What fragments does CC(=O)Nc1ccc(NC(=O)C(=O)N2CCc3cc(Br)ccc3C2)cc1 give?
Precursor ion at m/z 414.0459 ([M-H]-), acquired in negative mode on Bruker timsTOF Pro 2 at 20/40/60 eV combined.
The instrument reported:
high (>30%):
149.072 [C8H9N2O-] 414.047 [C19H17BrN3O3-]
mid (5-30%):
78.919 [Br-] 133.040 [C7H5N2O-] 175.051 [C9H7N2O2-]
low (<5%):
106.054 [C6H6N2-] 209.993 [C9H9BrN-] 343.045
CCS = 201.1
